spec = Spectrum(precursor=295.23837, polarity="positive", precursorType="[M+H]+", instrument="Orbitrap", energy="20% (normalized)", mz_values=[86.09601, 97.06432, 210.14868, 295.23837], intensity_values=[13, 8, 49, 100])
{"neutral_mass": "294.2307", "formula": "C17H30N2O2", "fragments": "210.14868 C12H20NO2+; 97.06432 C6H9O+; 86.09601 C5H12N+", "neutral_losses": "C5H11N (piperidine) to 210.14868", "rdbe": "4", "groups": "amide; tertiary amine; piperidine", "smiles": "CC1(C)CC1C(=O)NCC1(N2CCCCC2)CCOCC1"}
